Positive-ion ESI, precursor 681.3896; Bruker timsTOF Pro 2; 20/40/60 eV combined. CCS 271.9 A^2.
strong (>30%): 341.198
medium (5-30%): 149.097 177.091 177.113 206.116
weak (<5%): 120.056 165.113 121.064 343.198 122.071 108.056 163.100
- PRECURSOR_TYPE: [2M+H]+
- Calc. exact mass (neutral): 340.1899
- Predicted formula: C19H24N4O2
- What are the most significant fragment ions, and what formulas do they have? 341.198 C19H25N4O2+; 206.116 C12H16NO2+; 177.113 C9H13N4+; 177.091 C11H13O2+; 149.097 C10H13O+
- Putative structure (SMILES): c1cnc(N2CCN(C(=O)COc3c(C)cc(C)cc3C)CC2)cn1
